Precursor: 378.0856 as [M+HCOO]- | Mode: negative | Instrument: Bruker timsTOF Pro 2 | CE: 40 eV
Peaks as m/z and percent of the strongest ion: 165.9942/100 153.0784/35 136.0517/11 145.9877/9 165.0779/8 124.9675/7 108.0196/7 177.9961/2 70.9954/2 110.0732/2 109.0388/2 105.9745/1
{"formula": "C12H14F3N5OS", "smiles": "CCn1cc(NC(=O)NCCc2nc(C(F)(F)F)cs2)cn1"}
